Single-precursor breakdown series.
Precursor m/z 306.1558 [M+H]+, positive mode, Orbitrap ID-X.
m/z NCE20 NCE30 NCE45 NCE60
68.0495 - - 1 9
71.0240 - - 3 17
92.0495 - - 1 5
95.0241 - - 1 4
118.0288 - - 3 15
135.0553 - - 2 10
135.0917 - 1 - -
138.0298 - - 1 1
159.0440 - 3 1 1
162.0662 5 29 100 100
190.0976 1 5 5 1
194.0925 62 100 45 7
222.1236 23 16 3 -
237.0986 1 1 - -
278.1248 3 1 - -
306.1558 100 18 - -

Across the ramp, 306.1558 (C14H20N5O3+) is the base peak at the low end and 162.0662 (C8H8N3O+) at the high end.
Q: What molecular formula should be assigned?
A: C14H19N5O3
Q: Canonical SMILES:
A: CCOc1cc(N2CC(OC)CC2c2nnc(C)o2)ncn1
